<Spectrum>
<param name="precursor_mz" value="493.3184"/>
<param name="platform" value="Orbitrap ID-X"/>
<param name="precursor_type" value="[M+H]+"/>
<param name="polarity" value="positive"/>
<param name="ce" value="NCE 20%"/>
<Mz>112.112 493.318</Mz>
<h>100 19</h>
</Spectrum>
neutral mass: 492.3100
candidate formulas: C19H41FN10O2S (-1.5 ppm), C29H40N4O3 (+2.2 ppm), C23H42F2N4O5 (-2.4 ppm); 49 CHNOPSFCl formulas within 5 ppm
formula: C29H40N4O3
fragments: 112.112 C7H14N+
rdbe: 12
smiles: COc1cc2c(NCC3CCN(C)CC3)cc(-c3ccc(C)o3)nc2cc1OCCCN1CCCC1
